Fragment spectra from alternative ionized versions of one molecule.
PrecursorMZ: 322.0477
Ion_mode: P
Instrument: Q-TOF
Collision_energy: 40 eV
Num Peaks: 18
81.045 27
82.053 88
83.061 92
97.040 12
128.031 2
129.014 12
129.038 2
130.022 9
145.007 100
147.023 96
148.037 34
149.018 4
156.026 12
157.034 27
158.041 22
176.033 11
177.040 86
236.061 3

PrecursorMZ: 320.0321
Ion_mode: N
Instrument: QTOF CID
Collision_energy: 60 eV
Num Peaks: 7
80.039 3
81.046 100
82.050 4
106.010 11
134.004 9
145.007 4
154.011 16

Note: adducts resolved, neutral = 321.0404 from 322.0477 as [M+H]+, 321.0394 from 320.0321 as [M-H]-.
Top-ranked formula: C11H10F3N3O3S. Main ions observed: from the [M+H]+ precursor, 148.037 C6H5F3N+, 147.023 C4H7N2O2S+, 145.007 C4H5N2O2S+, 83.061 C4H7N2+, 82.053 C4H6N2+. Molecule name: N-[2-hydroxy-5-(trifluoromethyl)phenyl]-5-methyl-1H-pyrazole-4-sulfonamide. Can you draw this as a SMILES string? Cc1[nH]ncc1S(=O)(=O)Nc1cc(C(F)(F)F)ccc1O.
